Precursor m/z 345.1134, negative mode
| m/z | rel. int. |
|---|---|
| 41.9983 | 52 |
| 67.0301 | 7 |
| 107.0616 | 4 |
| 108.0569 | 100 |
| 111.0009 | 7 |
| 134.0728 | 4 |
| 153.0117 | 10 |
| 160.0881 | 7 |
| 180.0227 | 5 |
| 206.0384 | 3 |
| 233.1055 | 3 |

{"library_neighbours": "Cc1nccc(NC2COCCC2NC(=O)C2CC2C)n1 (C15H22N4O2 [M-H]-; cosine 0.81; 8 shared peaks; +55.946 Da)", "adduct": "[M-H]-", "neutral_mass": "346.1197", "formula": "C17H19ClN4O2", "precursor_ion": "C17H18ClN4O2-", "fragments": "153.0117 C8H6ClO-; 108.0569 C5H6N3-; 41.9983 CNO-", "diagnostic_ions": "41.9983 = cyanate", "smiles": "Cc1nccc(NC2COCCC2NC(=O)c2ccc(Cl)cc2)n1", "instrument": "Orbitrap ID-X", "collision_energy": "NCE 60%"}
